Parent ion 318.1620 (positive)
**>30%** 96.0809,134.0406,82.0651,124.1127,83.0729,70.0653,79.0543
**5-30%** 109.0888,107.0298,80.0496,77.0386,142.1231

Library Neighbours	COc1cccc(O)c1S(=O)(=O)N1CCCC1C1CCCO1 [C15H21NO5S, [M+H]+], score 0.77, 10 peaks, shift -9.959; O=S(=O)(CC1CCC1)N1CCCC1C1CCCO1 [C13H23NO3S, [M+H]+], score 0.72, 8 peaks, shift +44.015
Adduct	[M+H]+
Neutral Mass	317.1540
Formula	C17H20FN3O2
Fragments	134.0406 C8H5FN+; 124.1127 C8H14N+; 96.0809 C6H10N+; 83.0729 C5H9N+; 82.0651 C5H8N+
Smiles	N#Cc1ccc(F)c(CNC(=O)N2CCCC2C2CCCO2)c1
Instrument	Bruker timsTOF Pro 2
Collision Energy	60 eV
Ccs	172.7
